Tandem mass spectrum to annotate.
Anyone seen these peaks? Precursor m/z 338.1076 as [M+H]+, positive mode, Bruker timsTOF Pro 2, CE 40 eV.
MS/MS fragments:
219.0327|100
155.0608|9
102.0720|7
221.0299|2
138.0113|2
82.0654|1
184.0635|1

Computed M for [M+H]+: 338.1076 - 1.0073 = 337.1003
Taking C16H17ClFN3O2 from the 74 candidates at 10 ppm (+2.9 ppm error, RDBE 9).
Assigned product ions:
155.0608 C10H7N2+, loss of C6H11ClFNO2
102.0720 C5H9FN+, loss of C11H9ClN2O2
Pieces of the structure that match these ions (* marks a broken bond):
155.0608 *c1ccccc1-n1cc(C)c(*)n1
102.0720 *CC1CC(F)CN1*
All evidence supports C16H17ClFN3O2 with the connectivity Cc1cn(-c2ccccc2Cl)nc1C(=O)N1CC(F)CC1CO.
